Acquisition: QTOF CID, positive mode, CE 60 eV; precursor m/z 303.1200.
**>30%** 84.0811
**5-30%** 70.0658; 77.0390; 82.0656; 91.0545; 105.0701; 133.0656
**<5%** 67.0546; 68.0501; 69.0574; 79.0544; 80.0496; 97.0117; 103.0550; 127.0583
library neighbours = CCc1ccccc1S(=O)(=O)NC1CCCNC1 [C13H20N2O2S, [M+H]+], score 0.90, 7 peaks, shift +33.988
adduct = [M+H]+
neutral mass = 302.1123
candidate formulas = C13H22N2O2S2 (+1.5 ppm), C8H15ClN10O (+2.8 ppm), C7H20Cl2N8O (-3.3 ppm), C9H22N2O7S (-6.8 ppm), C13H19FN2O3S (+8.9 ppm); 45 CHNOPSFCl formulas within 10 ppm
formula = C13H22N2O2S2
fragments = 127.0583 C7H11S+; 84.0811 C5H10N+; 82.0656 C5H8N+; 70.0658 C4H8N+; 67.0546 C5H7+
groups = secondary amine, sulfonamide, piperidine, thiophene
smiles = C1NCCCC1NS(=O)(=O)c1ccc(C(C)(C)C)s1
